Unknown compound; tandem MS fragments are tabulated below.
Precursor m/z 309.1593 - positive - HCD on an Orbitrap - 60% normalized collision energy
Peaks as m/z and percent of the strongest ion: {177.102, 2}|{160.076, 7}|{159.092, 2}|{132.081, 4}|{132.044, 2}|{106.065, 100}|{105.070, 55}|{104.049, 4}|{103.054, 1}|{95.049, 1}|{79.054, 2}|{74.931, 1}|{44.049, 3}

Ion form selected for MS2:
[M+H]+
Which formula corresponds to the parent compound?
C19H20N2O2
Predicted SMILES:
c1ccc(C)c(CC(=O)NC2CCN(c3ccccc3)C2=O)c1
